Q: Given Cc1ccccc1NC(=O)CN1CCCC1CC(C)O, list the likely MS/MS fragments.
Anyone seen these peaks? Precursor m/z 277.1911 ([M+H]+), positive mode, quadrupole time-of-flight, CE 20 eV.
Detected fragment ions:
strong (>30%): 84.0811 142.1234 277.1918
medium (5-30%): 124.1127 217.1346 259.1812
CCS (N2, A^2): 166.1
